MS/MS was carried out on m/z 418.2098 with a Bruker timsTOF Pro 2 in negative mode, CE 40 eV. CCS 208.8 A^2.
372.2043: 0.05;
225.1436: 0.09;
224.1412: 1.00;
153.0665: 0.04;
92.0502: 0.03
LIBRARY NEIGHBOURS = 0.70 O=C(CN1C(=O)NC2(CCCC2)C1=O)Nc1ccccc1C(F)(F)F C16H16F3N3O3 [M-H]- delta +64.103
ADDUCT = [M+HCOO]-
FORMULA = C19H27N5O3
FRAGMENTS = 372.2043 C19H26N5O3-, 224.1412 C11H18N3O2-, 153.0665 C7H9N2O2-
SMILES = C1CCN(C(=O)N2CCC(C(=O)NCc3ccc(NC(N)=O)cc3)CC2)C1
